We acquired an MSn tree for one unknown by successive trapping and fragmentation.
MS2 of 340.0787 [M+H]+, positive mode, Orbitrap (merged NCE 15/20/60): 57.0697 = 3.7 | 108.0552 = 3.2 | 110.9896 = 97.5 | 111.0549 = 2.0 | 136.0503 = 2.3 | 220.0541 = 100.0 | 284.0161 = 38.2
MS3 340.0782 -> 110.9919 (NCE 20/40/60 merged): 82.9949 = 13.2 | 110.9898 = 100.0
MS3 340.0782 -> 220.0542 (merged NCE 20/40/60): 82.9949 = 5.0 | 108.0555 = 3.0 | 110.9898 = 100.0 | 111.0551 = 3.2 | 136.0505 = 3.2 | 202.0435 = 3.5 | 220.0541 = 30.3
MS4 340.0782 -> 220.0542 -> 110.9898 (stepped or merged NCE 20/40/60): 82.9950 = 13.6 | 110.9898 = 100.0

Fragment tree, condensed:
C14H18N3O3S2+ -(C4H8O2S)-> C10H10N3OS+ -(C5H7N3)-> C5H3OS+
Suggest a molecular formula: C14H17N3O3S2
SMILES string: s1cccc1C(=O)Nc1c2c(nn1C(C)(C)C)CS(=O)(=O)C2
